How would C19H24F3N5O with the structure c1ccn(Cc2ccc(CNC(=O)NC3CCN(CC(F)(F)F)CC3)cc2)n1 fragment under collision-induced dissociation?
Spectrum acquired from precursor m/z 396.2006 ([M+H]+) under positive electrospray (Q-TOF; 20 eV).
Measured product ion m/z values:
120.0812 (11), 166.0849 (11), 171.0928 (5), 183.1112 (20), 188.1189 (16), 209.0907 (19), 214.0982 (2), 328.1637 (100), 396.2012 (59)
Collision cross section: 180.4
